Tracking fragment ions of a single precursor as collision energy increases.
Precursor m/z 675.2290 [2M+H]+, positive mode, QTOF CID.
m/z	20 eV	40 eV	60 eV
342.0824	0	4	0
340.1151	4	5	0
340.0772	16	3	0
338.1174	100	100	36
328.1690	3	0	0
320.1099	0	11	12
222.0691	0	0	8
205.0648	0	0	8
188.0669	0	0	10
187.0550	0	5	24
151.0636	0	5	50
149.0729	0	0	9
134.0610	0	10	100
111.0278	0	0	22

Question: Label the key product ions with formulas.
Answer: 134.0610 C8H8NO+
Question: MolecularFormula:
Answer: C15H19N3O4S
Question: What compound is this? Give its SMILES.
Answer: Cc1c(NS(=O)(=O)c2cn(CC(C)C)cn2)cccc1C(=O)O
